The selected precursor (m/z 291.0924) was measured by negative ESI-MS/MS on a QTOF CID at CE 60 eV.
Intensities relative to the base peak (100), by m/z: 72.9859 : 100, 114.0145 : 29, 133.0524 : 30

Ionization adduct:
[M-H]-
Exact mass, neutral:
292.0994
Fragment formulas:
114.0145 C3H4N3S-
What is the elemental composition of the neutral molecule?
C13H16N4O2S
Rings/DBs:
8
Annotated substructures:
methoxy; urea; benzene ring
Structure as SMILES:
COCc1cccc(CNC(=O)Nc2nnc(C)s2)c1
What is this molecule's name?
1-{[3-(methoxymethyl)phenyl]methyl}-3-(5-methyl-1,3,4-thiadiazol-2-yl)urea
